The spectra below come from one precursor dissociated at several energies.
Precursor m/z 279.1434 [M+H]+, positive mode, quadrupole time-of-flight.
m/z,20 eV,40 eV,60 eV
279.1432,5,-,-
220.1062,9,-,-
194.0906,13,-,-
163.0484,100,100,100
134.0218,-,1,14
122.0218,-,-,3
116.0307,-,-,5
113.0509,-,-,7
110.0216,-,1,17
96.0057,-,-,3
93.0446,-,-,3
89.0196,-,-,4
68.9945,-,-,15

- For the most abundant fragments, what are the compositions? 194.0906 C7H11F3N3+; 163.0484 C6H6F3N2+; 134.0218 C5H3F3N+; 68.9945 CF3+
- Molecular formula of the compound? C11H17F3N4O
- What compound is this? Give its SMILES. CCC(N)C(=O)N(C)Cc1cn(C)nc1C(F)(F)F
